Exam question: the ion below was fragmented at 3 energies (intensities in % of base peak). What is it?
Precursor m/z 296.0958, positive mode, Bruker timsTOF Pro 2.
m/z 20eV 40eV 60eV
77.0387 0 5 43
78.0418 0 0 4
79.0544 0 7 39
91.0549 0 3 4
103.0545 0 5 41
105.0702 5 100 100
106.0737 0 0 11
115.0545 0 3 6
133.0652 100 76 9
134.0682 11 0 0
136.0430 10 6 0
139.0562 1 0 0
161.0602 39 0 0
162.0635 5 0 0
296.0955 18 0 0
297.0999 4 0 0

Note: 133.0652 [C9H9O+] is the top peak at low CE, replaced by 105.0702 [C8H9+] once the energy is high.
Adduct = [M+H]+
Fragments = 161.0602 C10H9O2+, 133.0652 C9H9O+, 105.0702 C8H9+, 103.0545 C8H7+, 79.0544 C6H7+, 77.0387 C6H5+
Formula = C14H17NO4S
Smiles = O=C(C1COc2ccccc2C1)N1CCS(=O)(=O)CC1
